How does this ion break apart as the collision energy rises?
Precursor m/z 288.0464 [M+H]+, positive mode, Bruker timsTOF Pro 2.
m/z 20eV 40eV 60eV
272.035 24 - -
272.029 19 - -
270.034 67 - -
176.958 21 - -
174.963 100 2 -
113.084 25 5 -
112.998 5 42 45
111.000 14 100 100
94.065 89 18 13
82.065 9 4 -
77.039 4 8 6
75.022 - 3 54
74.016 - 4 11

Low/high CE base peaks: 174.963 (C6H4ClO2S+) / 111.000 (C6H4Cl+).
Proposed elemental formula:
C12H14ClNO3S
Known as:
5-(3-chlorobenzenesulfonyl)-5-azaspiro[2.4]heptan-7-ol
Putative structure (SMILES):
Clc1cccc(S(=O)(=O)N2CC(O)C3(CC3)C2)c1
